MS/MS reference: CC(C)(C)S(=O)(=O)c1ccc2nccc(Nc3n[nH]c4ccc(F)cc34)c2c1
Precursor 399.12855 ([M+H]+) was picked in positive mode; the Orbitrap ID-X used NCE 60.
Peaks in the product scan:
S (30-100%): 278.09647 277.08875
M (5-30%): 310.08661 249.08220
W (0-5%): 343.06613 307.04529 279.10391 276.08102 129.05696
